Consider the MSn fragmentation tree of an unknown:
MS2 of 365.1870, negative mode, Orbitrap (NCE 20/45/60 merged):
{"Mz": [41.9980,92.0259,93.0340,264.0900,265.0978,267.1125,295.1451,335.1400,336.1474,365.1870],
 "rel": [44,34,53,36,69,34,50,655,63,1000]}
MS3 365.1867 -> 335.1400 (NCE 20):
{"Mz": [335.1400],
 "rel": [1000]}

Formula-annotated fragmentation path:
C22H25N2O3- -(C2H6)-> C20H19N2O3-
- What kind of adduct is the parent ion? [M-H]-
- MolecularFormula: C22H26N2O3
- Identify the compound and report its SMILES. CCOc1ccc(C(=O)Nc2ccc3c(c2)N(C(=O)C(C)C)CCC3)cc1
